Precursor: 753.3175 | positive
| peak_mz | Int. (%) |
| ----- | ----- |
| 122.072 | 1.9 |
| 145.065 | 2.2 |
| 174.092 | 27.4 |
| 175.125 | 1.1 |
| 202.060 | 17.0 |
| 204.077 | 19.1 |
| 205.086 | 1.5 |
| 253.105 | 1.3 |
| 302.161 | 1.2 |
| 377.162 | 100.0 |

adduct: [2M+H]+
formula: C21H20N4O3
smiles: Cn1cc(-n2cc(C(=O)N3Cc4ccc(O)cc4C4(CC4)C3)ccc2=O)cn1
instrument: Bruker timsTOF Pro 2
collision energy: 60 eV
ccs: 270.9
